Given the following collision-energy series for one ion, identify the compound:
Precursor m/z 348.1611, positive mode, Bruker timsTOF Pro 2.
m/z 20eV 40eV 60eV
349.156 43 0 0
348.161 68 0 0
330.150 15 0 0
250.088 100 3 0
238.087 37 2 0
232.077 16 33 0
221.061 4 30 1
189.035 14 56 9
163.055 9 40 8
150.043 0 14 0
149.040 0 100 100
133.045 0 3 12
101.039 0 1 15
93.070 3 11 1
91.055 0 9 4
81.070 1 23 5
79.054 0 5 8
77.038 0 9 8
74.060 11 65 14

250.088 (C13H13FNO3+) rules the low-energy spectrum, and 149.040 (C9H6FO+) rules the high-energy one.
1. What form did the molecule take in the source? [M+H]+
2. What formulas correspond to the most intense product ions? 330.150 C19H21FNO3+; 250.088 C13H13FNO3+; 238.087 C12H13FNO3+; 232.077 C13H11FNO2+; 221.061 C12H10FO3+; 189.035 C11H6FO2+; 149.040 C9H6FO+; 133.045 C9H6F+
3. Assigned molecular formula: C19H22FNO4
4. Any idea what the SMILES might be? O=C(Cc1coc2cc(F)ccc12)N1CCOC2(CCOCC2)CC1
